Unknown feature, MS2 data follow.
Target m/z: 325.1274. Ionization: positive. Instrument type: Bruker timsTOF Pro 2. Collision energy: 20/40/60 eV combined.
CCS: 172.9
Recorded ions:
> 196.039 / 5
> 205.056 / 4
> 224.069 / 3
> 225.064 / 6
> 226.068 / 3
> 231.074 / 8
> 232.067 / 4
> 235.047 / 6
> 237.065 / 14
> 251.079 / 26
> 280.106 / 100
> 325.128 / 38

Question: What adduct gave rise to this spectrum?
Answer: [M+H]+
Question: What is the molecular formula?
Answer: C15H15F3N4O
Question: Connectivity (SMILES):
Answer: NC(=O)C1CN(c2cc(C(F)(F)F)nc3ccccc23)CCN1
